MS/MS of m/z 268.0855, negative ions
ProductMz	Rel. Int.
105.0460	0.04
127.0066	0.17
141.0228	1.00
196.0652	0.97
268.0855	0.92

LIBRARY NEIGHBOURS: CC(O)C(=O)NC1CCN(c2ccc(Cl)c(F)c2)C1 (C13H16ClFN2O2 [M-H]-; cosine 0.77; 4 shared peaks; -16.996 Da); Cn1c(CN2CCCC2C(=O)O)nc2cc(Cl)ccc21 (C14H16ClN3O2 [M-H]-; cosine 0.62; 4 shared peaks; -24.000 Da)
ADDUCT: [M-H]-
FORMULA: C12H16ClN3O2
FRAGMENTS: 196.0652 C9H11ClN3-, 141.0228 C6H6ClN2-, 127.0066 C5H4ClN2-
NAME: 3-[4-(5-chloropyridin-2-yl)piperazin-1-yl]propanoic acid
SMILES: O=C(O)CCN1CCN(c2ccc(Cl)cn2)CC1
INSTRUMENT: Bruker timsTOF Pro 2
COLLISION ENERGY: stepped 20/40/60 eV
CCS: 172.1
